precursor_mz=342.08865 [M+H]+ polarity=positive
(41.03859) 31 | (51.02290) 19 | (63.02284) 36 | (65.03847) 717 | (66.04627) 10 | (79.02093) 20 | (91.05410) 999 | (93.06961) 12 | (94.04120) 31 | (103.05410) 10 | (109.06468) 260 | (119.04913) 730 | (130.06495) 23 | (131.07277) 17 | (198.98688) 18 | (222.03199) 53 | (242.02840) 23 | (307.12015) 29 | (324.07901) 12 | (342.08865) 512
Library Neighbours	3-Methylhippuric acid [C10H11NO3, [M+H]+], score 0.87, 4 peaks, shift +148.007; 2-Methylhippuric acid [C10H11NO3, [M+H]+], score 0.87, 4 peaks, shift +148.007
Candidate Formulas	C11H20ClN3O5S (+0.5 ppm), C19H16ClNO3 (-1.5 ppm), C13H11N9OS (+1.9 ppm); 46 CHNOPSFCl formulas within 5 ppm
Formula	C19H16ClNO3
Smiles	Cc1cccc(C(=O)Nc2ccc(-c3ccc(CO)o3)c(Cl)c2)c1
Instrument	Orbitrap ID-X, MSn scans merged into one pseudo-MS2
Collision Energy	merged NCE 20/40/45/60
